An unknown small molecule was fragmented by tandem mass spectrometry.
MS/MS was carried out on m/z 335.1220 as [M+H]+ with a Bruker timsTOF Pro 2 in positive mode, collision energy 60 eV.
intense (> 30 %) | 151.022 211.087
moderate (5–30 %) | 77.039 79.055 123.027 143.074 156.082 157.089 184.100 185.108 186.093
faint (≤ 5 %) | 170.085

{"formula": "C20H18N2OS", "smiles": "Cc1cc(NC(=O)c2cc3c(s2)CCC3)ccc1-c1ccncc1"}
